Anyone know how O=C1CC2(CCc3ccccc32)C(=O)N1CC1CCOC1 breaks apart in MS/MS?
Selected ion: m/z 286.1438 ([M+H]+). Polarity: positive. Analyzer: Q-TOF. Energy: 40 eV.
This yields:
strong (>30%): 129.070 131.086
medium (5-30%): 83.049 84.081 91.054 128.062 143.086 157.065
